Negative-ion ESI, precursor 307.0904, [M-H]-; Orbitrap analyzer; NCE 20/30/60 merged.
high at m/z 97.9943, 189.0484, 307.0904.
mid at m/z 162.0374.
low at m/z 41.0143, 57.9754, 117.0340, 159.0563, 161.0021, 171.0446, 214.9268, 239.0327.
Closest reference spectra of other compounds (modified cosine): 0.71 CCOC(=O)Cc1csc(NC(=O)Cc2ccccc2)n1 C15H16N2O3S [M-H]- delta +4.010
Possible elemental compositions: C9H20Cl2F2N4O (-1.8 ppm), C18H16N2OS (-2.1 ppm), C12H15F3N2O4 (-2.3 ppm), C20H17ClO (+2.9 ppm), C10H18ClFN6S (-3.1 ppm); 28 CHNOPSFCl formulas within 5 ppm
Top-ranked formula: C18H16N2OS
Molecular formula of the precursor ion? C18H15N2OS-
Putative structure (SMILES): O=C(Cc1ccccc1)Nc1ncc(Cc2ccccc2)s1
